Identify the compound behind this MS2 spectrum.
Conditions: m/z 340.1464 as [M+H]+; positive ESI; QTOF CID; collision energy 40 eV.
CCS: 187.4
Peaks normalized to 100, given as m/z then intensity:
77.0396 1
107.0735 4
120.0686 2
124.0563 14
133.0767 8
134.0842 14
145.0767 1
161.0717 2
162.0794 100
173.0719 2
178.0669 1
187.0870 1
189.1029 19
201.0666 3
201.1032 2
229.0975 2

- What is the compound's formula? C19H18FN3O2
- In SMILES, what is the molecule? O=C1CCc2cc(NC3CCN(c4ccccc4F)C3=O)ccc2N1
- Chemical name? 6-{[1-(2-fluorophenyl)-2-oxopyrrolidin-3-yl]amino}-1,2,3,4-tetrahydroquinolin-2-one
